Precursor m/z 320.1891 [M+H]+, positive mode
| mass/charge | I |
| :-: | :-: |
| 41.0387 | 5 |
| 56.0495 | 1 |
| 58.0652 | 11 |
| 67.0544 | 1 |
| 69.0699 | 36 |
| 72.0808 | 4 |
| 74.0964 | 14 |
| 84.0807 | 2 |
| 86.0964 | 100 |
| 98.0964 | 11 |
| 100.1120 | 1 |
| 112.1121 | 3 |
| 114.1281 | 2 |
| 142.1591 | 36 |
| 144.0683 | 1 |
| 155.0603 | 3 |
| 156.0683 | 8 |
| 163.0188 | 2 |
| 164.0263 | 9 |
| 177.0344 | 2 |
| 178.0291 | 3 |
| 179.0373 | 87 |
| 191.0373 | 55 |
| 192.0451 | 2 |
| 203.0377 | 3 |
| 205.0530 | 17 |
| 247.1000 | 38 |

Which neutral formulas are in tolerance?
C15H29NO4S (+0.3 ppm), C18H26ClN3 (+0.9 ppm), C8H24ClF2N9 (+2.2 ppm), C10H24F3N5O3 (-4.1 ppm); 11 CHNOPSFCl formulas within 5 ppm
Elemental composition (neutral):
C18H26ClN3
MS2 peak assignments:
247.1000 C14H16ClN2+; 191.0373 C10H8ClN2+; 179.0373 C9H8ClN2+; 142.1591 C9H20N+; 86.0964 C5H12N+
Which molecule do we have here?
Chloroquine
Structure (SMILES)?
CCN(CC)CCCC(C)Nc1ccnc2cc(Cl)ccc12
Instrument:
Orbitrap ID-X
CE:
NCE 60%
